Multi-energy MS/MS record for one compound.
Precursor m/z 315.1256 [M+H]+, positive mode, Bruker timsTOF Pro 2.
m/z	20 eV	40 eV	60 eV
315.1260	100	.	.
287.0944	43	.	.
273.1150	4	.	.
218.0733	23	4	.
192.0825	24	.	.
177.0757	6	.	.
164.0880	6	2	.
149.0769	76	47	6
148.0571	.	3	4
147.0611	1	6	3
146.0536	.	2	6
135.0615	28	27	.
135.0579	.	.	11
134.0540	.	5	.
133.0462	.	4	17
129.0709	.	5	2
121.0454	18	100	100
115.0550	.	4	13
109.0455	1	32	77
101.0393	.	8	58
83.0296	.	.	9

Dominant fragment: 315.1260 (C16H16FN4O2+) at low energy, 121.0454 (C8H6F+) at high energy.
Question: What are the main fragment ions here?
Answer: 287.0944 C14H12FN4O2+; 149.0769 C10H10F+; 135.0615 C9H8F+; 133.0462 C9H6F+; 121.0454 C8H6F+; 109.0455 C7H6F+
Question: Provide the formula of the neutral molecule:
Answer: C16H15FN4O2
Question: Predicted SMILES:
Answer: Cc1nc(Cc2noc(C3(c4ccc(F)cc4)CCC3)n2)no1
Question: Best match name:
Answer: 5-[1-(4-fluorophenyl)cyclobutyl]-3-[(5-methyl-1,2,4-oxadiazol-3-yl)methyl]-1,2,4-oxadiazole
